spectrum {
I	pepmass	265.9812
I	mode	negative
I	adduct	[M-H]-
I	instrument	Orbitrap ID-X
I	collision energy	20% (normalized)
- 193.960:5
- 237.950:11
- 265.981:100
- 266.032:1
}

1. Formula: C11H10BrNO2
2. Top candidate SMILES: CCOC(=O)c1c[nH]c2cc(Br)ccc12
3. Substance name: ethyl 6-bromo-1H-indole-3-carboxylate
